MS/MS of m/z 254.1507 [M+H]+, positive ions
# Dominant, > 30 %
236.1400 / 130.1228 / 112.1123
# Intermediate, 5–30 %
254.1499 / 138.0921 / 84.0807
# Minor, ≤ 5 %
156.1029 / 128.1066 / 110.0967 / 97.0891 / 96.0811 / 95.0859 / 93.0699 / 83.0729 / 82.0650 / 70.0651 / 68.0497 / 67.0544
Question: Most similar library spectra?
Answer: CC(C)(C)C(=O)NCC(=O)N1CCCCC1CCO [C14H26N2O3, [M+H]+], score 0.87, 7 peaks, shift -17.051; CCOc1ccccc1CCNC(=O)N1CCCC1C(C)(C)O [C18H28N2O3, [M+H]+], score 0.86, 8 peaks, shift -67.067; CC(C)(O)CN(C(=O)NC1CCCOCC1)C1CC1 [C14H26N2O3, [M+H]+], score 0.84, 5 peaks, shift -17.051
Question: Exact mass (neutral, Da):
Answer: 253.1426
Question: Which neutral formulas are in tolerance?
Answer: C9H20FN3O4 (-1.4 ppm), C12H19N3O3 (+3.1 ppm), C7H20ClN7O (+6.5 ppm); 8 CHNOPSFCl formulas within 10 ppm
Question: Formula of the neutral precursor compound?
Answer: C12H19N3O3
Question: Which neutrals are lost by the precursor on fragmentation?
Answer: H2O (water) to 236.1400
Question: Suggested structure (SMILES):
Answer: OC(C)C1CCCCN1C(=O)Nc1conc1C
Question: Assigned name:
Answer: 2-(1-hydroxyethyl)-N-(3-methyl-1,2-oxazol-4-yl)piperidine-1-carboxamide
Question: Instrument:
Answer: Bruker timsTOF Pro 2
Question: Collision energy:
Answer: 20/40/60 eV combined
Question: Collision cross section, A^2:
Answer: 156.7
